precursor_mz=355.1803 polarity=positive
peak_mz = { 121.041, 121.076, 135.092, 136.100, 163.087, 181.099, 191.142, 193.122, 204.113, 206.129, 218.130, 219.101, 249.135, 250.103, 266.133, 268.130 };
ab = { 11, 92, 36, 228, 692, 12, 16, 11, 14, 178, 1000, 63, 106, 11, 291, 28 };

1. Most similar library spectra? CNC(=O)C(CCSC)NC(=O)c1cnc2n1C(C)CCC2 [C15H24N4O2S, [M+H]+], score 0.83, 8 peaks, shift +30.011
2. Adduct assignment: [M+H]+
3. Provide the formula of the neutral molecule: C16H26N4O3S
4. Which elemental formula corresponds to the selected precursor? C16H27N4O3S+
5. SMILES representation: CON(C)C(=O)C(CCSC)NC(=O)c1cnc2n1C(C)CCC2
6. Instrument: Bruker timsTOF Pro 2
7. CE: 40 eV
8. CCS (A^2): 187.7
